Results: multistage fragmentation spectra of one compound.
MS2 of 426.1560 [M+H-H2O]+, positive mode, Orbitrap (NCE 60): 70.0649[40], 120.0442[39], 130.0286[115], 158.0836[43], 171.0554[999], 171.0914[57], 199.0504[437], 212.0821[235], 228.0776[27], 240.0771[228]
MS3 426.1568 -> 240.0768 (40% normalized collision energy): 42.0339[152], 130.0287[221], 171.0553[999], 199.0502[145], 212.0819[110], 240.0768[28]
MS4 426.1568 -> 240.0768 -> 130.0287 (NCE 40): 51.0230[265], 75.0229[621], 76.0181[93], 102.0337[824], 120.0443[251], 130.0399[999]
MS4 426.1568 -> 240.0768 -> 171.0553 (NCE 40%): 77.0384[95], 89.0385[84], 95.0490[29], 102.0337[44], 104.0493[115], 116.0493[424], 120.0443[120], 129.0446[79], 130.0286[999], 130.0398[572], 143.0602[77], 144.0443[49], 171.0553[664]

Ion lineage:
C24H20N5O3+ -(C11H10N2O)-> C13H10N3O2+ -(C5H6N2O)-> C8H4NO+
C24H20N5O3+ -(C11H10N2O)-> C13H10N3O2+ -(C3H3NO)-> C10H7N2O+
{"formula": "C24H21N5O4", "class": "Diazanaphthalenes / Benzodiazines", "smiles": "CC1NC2N(C1=O)c1ccccc1C21CC2C(=O)N(C)C(O1)c1nc3ccccc3c(=O)n12", "name": "Cottoquinazoline F", "reported_from": "Aspergillus fischeri"}
